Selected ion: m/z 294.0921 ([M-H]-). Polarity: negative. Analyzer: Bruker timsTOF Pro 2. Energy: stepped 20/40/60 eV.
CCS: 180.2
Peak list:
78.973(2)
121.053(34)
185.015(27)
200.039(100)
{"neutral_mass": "295.0991", "precursor_ion": "C13H16N3O3S-", "fragments": "200.039 C8H10NO3S-; 185.015 C7H7NO3S-", "formula": "C13H17N3O3S", "rdbe": "7", "groups": "methoxy; sulfonamide; benzene ring; imidazole", "smiles": "COc1ccc(S(=O)(=O)NC(C)c2ncc[nH]2)c(C)c1"}
